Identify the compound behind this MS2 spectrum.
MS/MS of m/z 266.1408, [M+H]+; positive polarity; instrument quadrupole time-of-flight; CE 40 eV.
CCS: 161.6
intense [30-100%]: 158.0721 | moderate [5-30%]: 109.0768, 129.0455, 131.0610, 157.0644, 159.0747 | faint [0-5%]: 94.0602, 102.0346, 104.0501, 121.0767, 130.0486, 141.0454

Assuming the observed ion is [M+H]+, M is 266.1408 - 1.0073 = 265.1335 Da.
Formula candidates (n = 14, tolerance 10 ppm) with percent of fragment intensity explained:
C12H16FN5O -1.4 ppm, 93%
C15H15N5 +2.9 ppm, 94%
C7H16F5N5 +3.5 ppm, 68%
C12H19N5S -9.8 ppm, 93%
Formula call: C15H15N5 | +2.9 ppm | RDBE 11
Observed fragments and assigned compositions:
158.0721 C9H8N3+, loss of C6H8N2
157.0644 C9H7N3+, loss of C6H9N2
131.0610 C8H7N2+, loss of C7H9N3
129.0455 C8H5N2+, loss of C7H11N3
109.0768 C6H9N2+, loss of C9H7N3
Cleavage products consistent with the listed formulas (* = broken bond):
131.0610 *c1ncnc2ccccc12
129.0455 *c1ncnc2ccccc12
Formula C15H15N5 - structure Cn1cnc2c1CCN(c1ncnc3ccccc13)C2.
